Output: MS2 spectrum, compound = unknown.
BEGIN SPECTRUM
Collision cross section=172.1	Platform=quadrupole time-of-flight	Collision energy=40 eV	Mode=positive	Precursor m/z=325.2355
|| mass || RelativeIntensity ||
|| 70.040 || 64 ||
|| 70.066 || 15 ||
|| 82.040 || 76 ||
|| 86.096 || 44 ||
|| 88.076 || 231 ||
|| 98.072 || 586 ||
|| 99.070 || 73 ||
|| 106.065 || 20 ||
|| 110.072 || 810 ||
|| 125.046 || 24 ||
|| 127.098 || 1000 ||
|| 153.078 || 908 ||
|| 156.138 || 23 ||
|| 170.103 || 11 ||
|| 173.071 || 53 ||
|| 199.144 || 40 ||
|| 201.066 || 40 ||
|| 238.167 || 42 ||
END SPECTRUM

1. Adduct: [M+H]+
2. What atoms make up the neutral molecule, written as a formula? C15H28N6O2
3. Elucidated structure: CCn1cnnc1CNC(=O)NCC(C)(CC)N1CCOCC1
